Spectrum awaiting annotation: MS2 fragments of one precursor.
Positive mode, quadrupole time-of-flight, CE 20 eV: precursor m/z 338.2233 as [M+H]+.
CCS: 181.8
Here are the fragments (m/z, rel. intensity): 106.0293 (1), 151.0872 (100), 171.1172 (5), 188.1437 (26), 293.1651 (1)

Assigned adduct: [M+H]+. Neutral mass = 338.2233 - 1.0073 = 337.2160 Da.
17 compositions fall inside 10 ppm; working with C21H27N3O (+1.8 ppm; RDBE 10).
Fragment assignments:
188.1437 C13H18N+, loss of C8H10N2O
171.1172 C13H15+, loss of C8H13N3O
151.0872 C8H11N2O+, loss of C13H17N
Spectrum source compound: CN(C)C(=O)c1ccc(CN2CC3CCCCC32c2ccccc2)[nH]1, C21H27N3O.
